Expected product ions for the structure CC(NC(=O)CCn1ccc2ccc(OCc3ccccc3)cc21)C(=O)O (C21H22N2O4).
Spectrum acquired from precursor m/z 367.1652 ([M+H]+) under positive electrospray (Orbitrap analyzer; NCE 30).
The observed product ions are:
mz|abundance
367.165|3
289.118|2
278.117|14
276.110|18
236.106|88
224.106|3
220.108|4
200.070|5
91.054|100
90.055|3
